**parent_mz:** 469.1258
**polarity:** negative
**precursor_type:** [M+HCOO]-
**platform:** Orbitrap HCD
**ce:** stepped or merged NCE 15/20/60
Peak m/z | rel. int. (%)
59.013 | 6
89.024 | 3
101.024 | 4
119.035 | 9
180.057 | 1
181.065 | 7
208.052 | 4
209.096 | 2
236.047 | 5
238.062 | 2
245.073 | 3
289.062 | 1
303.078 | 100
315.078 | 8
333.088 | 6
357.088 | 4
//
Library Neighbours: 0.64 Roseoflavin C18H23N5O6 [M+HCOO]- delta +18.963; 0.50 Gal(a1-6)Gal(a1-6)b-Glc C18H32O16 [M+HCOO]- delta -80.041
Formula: C21H25ClO7
Rdbe: 9
Smiles: c1c(C2(O)OC(CO)C(O)C(O)C2O)ccc(Cl)c1Cc1ccc(OCC)cc1
Name: Dapagliflozin impurity
